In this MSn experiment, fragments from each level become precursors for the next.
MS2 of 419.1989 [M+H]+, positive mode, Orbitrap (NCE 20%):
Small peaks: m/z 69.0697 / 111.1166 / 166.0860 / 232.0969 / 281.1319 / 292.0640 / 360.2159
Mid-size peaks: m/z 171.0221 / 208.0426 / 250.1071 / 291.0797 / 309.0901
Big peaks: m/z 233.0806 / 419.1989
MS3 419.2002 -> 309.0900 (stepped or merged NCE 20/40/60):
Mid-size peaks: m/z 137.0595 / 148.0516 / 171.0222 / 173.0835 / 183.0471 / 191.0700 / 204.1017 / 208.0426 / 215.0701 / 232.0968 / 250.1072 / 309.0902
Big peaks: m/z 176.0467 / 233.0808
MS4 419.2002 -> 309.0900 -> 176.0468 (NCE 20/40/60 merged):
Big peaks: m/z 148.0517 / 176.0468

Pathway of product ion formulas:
C22H31N2O4S+ -(C8H14)-> C14H17N2O4S+
Q: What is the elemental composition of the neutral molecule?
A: C22H30N2O4S
Q: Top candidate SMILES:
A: COc1ccc(OC)c(C2NC(=S)NC(C)=C2C(=O)OC2CCC(C)C(C)C2)c1
